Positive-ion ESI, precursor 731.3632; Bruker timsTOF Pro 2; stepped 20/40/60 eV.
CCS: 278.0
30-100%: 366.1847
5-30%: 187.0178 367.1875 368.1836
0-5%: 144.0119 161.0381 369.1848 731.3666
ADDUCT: [2M+H]+
NEUTRAL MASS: 365.1773
FORMULA: C18H27N3O3S
FRAGMENTS: 366.1847 C18H28N3O3S+
SMILES: Cn1cc(S(N)(=O)=O)cc1C(=O)NCCC12CC3CC(CC(C3)C1)C2
NAME: N-[2-(adamantan-1-yl)ethyl]-1-methyl-4-sulfamoyl-1H-pyrrole-2-carboxamide
